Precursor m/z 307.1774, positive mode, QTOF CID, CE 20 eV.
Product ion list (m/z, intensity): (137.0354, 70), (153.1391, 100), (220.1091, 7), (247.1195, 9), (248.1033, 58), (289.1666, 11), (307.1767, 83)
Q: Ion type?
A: [M+H]+
Q: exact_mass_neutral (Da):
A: 306.1692
Q: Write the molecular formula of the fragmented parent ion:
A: C15H23N4O3+
Q: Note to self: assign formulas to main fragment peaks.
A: 289.1666 C15H21N4O2+; 248.1033 C12H14N3O3+; 247.1195 C12H15N4O2+; 153.1391 C9H17N2+; 137.0354 C6H5N2O2+
Q: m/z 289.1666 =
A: C15H21N4O2+
Q: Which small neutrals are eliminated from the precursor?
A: H2O (water) to 289.1666
Q: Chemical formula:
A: C15H22N4O3
Q: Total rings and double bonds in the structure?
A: 7
Q: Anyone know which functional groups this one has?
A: amide, piperidine
Q: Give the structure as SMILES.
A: CCCNC(=O)C1CCCN(C(=O)c2ccc(=O)n(C)n2)C1
